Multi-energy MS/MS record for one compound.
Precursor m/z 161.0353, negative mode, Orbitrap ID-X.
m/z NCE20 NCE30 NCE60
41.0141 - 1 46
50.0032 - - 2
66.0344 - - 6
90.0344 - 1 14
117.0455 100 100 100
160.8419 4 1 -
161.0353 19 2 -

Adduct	[M-H]-
Formula	C8H6N2O2
Smiles	O=C(O)c1cccc2cn[nH]c12
Name	1H-Indazole-7-carboxylic acid
